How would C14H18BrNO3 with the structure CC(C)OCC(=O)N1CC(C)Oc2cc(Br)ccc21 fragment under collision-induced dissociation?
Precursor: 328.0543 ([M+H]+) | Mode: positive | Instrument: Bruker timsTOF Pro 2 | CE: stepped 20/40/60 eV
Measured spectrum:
# above 30% of base peak
149.084,228.003,286.008
# 5-30%
120.045,146.061,189.079,197.956,207.090
